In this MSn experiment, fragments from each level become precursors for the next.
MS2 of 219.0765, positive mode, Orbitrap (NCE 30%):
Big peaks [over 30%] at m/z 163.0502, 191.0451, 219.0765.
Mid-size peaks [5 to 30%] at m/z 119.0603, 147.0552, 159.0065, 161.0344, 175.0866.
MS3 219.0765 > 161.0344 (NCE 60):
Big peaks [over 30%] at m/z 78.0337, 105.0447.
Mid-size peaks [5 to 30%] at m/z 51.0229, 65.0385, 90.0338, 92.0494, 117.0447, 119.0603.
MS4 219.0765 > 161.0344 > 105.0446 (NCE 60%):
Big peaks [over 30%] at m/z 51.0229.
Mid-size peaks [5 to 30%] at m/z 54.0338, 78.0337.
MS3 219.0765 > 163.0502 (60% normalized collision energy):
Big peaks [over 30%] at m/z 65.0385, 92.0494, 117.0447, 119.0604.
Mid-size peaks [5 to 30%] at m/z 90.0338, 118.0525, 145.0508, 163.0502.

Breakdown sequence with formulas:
C11H11N2O3+ -(C3H6O)-> C8H5N2O2+ -(C2O2)-> C6H5N2+
C11H11N2O3+ -(C3H4O)-> C8H7N2O2+
1. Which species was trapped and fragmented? [M+H]+
2. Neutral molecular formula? C11H10N2O3
3. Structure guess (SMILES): n1(C2CC2)c(=O)[nH]c2ccc(C(=O)O)cc21
